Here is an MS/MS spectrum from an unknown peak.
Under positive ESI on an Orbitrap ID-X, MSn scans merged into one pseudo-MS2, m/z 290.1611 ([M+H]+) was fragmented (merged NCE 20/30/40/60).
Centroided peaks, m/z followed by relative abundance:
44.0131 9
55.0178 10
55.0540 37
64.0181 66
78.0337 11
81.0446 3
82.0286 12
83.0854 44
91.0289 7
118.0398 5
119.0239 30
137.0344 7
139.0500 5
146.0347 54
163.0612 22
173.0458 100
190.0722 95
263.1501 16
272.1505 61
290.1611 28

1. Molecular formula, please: C14H19N5O2
2. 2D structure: CC(C)(O)C(C)(C)NC(=O)c1ccc(-n2cncn2)nc1
3. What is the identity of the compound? N-(3-hydroxy-2,3-dimethylbutan-2-yl)-6-(1H-1,2,4-triazol-1-yl)pyridine-3-carboxamide
